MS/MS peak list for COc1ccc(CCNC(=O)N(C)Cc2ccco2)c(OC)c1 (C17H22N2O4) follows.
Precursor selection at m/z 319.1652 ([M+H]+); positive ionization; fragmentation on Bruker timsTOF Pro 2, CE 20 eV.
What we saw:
81.033 45 C5H5O+
112.076 4 C6H10NO+
165.092 100 C10H13O2+
180.102 5 C10H14NO2+
208.097 25 C11H14NO3+
245.117 11
251.140 7 C13H19N2O3+
262.144 6
319.165 17 C17H23N2O4+
